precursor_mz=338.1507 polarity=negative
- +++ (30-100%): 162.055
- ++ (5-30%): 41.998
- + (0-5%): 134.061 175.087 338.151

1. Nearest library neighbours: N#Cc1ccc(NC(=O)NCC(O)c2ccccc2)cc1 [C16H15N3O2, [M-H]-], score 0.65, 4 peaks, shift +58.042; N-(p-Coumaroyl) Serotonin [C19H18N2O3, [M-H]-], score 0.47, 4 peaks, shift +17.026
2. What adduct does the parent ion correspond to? [M-H]-
3. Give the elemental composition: C19H21N3O3
4. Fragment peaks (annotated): 175.087 C10H11N2O-; 162.055 C9H8NO2-; 41.998 CNO-
5. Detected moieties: lactam; alcohol; urea; benzene ring
6. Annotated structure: CN1C(=O)CCc2cc(NC(=O)NCC(O)c3ccccc3)ccc21
7. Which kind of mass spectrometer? Orbitrap ID-X
8. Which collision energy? NCE 15
